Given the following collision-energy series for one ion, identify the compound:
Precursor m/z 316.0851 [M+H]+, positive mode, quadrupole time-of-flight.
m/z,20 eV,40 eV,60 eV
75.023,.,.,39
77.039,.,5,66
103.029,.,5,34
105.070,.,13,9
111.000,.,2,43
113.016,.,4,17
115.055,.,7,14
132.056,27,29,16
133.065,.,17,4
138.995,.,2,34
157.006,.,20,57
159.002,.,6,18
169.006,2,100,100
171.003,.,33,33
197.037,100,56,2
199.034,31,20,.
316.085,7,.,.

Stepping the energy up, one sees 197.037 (C10H10ClO2+) lose its lead to 169.006 (C8H6ClO2+).
Q: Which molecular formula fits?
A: C16H14ClN3O2
Q: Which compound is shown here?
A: 6-{[(9-chloro-3,4-dihydro-2H-1,5-benzodioxepin-7-yl)methyl]amino}pyridine-3-carbonitrile
Q: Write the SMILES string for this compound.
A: N#Cc1ccc(NCc2cc(Cl)c3c(c2)OCCCO3)nc1
